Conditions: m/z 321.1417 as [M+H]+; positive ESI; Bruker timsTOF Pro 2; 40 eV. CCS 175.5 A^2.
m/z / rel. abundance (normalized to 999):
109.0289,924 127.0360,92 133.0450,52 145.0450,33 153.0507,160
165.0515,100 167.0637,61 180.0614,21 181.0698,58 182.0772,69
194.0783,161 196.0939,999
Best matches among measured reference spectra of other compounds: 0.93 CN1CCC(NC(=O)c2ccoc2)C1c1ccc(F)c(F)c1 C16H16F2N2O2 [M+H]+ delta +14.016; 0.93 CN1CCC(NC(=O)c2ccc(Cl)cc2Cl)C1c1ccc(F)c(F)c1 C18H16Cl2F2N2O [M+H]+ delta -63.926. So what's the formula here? C17H18F2N2O2. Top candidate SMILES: Fc1cc(C2C(NC(=O)c3occc3C)CCN2C)ccc1F.
